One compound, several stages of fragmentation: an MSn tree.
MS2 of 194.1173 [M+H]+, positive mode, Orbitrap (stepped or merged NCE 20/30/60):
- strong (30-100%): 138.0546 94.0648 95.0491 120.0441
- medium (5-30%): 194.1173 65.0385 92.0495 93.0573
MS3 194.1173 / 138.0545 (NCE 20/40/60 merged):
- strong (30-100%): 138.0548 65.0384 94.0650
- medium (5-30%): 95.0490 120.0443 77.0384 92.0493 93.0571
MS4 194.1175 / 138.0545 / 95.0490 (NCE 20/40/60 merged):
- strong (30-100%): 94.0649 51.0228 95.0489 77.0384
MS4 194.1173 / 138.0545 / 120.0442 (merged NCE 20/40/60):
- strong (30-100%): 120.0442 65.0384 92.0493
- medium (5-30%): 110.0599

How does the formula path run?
C11H16NO2+, minus C4H8 gives C7H8NO2+, minus CHNO gives C6H7O+
C11H16NO2+, minus C4H8 gives C7H8NO2+, minus H2O gives C7H6NO+
- So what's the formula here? C11H15NO2
- Is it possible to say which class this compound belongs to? Benzenoids > Benzene and substituted derivatives > Benzoic acids and derivatives
- Predicted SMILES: CCCCOC(=O)c1ccc(N)cc1
- So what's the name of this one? Butyl 4-aminobenzoate
